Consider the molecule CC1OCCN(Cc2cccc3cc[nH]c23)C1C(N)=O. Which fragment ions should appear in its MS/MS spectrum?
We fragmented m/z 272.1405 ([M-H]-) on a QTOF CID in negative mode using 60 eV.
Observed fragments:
113.0749,"3"|116.0483,"6"|129.0583,"87"|130.0670,"100"|141.0467,"10"|143.0828,"3"|156.0819,"3"|157.0742,"2"
CCS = 160.6
